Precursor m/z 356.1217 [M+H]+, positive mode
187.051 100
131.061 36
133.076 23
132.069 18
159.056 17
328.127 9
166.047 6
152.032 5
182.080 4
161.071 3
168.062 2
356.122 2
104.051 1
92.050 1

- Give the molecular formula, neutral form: C16H16F3N3O3
- Report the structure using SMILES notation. CC1OCCN(C(=O)Cn2c(=O)cnc3ccccc32)C1C(F)(F)F
- MS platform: Bruker timsTOF Pro 2
- CE: 40 eV
- CCS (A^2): 178.8
